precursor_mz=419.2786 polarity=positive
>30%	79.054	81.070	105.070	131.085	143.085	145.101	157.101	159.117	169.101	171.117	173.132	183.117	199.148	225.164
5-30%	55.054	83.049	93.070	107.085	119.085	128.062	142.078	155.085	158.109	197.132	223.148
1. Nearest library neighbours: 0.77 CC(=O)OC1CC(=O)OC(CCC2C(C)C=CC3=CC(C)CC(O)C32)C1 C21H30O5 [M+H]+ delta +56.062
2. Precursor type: [M+H]+
3. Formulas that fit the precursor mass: C20H39ClN4O3 (+0.6 ppm), C19H39N4O4P (+1.0 ppm), C25H38O5 (-1.4 ppm), C13H36ClFN10O2 (+4.3 ppm), C23H37F3O3 (+4.4 ppm); 23 CHNOPSFCl formulas within 5 ppm
4. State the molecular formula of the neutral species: C25H38O5
5. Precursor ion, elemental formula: C25H39O5+
6. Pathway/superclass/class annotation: Polyketides > Cyclic polyketides
7. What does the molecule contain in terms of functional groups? ester, lactone, alcohol
8. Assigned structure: CC(C)(CC)C(=O)OC1CC(C)C=C2C=CC(C)C(CCC3CC(O)CC(=O)O3)C21
9. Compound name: simvastatin
10. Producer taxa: Neosartorya udagawae, Aspergillus udagawae
11. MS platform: Orbitrap ID-X
12. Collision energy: NCE 60
